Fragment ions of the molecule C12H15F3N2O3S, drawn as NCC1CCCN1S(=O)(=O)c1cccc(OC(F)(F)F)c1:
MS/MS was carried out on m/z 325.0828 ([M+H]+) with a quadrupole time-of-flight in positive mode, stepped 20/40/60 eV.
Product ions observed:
STRONG, >30%: 95.0298, 161.0219 [C7H4F3O+], 308.0576 [C12H13F3NO3S+], 325.0835 [C12H16F3N2O3S+]. MEDIUM, 5-30%: 75.0234 [C6H3+], 189.0278, 224.9834 [C7H4F3O3S+], 254.0097 [C8H7F3NO3S+].
